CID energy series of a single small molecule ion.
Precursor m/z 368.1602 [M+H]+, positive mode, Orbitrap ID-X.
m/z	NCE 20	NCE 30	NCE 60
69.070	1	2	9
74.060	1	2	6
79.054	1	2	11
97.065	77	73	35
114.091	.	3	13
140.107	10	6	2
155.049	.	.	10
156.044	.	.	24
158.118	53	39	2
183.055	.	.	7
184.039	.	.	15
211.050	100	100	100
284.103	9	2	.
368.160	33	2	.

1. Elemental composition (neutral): C20H21N3O4
2. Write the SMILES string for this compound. O=C(c1cn[nH]c1-c1cc2ccccc2o1)N1CCOC2(CCCOC2)C1
